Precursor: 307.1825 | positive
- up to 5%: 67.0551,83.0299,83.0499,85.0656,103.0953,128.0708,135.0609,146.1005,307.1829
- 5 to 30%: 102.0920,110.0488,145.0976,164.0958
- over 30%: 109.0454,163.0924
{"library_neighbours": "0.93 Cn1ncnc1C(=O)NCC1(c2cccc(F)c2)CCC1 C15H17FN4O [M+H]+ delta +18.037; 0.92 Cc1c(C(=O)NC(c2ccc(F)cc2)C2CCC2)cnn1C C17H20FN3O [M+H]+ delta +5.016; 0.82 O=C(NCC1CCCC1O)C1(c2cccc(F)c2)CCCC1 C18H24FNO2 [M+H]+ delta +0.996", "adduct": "[M+H]+", "formula": "C17H23FN2O2", "smiles": "c1(F)ccc(C2(NC(=O)NCC3CCOC3)CCCC2)cc1", "instrument": "Bruker timsTOF Pro 2", "collision_energy": "20/40/60 eV combined", "ccs": "169.8"}
